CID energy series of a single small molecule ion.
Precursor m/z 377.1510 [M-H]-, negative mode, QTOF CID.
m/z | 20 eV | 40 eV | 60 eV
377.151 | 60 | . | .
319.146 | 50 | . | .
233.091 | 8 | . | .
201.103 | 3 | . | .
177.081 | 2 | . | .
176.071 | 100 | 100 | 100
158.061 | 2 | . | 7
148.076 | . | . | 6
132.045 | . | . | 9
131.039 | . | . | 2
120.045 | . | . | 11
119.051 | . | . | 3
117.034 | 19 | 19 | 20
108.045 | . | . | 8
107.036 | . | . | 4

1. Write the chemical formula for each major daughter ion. 319.146 C20H19N2O2-; 176.071 C10H10NO2-; 120.045 C7H6NO-; 117.034 C8H5O-
2. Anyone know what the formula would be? C22H22N2O4
3. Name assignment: N-[1-(1-benzofuran-2-yl)ethyl]-2-[3-(2-oxopyrrolidin-1-yl)phenoxy]acetamide
4. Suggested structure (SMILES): CC(NC(=O)COc1cccc(N2CCCC2=O)c1)c1cc2ccccc2o1
